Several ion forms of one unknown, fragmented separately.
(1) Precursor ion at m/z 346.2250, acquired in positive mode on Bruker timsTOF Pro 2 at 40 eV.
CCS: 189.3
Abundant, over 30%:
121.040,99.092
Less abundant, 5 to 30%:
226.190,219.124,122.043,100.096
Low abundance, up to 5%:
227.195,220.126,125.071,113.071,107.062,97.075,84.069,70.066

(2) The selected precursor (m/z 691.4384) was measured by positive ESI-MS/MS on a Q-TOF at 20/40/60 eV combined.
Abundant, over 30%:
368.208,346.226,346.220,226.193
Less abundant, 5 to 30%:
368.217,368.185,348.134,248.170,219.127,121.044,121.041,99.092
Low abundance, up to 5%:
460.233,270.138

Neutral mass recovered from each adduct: 345.2177 from 346.2250 as [M+H]+, 345.2156 from 691.4384 as [2M+H]+.
FORMULA	C18H27N5O2
FRAGMENTS	from the [M+H]+ precursor, 226.190 C12H24N3O+; 219.124 C11H15N4O+; 121.040 C6H5N2O+; 99.092 C5H11N2+; 70.066 C4H8N+
SMILES	CC1CCCCN1C(=O)CN1CCN(C(=O)Nc2cccnc2)CC1
NAME	4-[2-(2-methylpiperidin-1-yl)-2-oxoethyl]-N-(pyridin-3-yl)piperazine-1-carboxamide
